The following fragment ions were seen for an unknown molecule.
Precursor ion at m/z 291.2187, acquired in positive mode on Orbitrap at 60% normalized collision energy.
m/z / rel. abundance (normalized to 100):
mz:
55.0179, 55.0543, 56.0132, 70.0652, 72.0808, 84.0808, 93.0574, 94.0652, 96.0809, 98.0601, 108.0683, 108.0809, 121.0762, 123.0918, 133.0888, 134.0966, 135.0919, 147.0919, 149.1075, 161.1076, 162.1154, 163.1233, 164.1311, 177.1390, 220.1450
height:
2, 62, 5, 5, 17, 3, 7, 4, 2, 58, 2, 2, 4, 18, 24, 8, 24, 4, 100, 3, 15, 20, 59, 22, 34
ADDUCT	[M+H]+
FRAGMENTS	220.1450 C12H18N3O+; 164.1311 C10H16N2+; 149.1075 C9H13N2+; 98.0601 C5H8NO+; 55.0543 C4H7+
NEUTRAL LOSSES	C4H9N (pyrrolidine) to 220.1450
FORMULA	C16H26N4O
RDBE	6
SMILES	CN(C)c1ccc(C(C)(C)CNC(=O)N2CCCC2)cn1
